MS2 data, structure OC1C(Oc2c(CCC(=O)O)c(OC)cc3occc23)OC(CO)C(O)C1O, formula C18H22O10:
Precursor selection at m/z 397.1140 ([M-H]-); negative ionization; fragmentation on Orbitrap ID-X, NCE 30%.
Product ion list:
235.0603 100 C12H11O5-
191.0710 17 C11H11O3-
176.0477 14 C10H8O3-
217.0499 7 C12H9O4-
220.0370 6 C11H8O5-
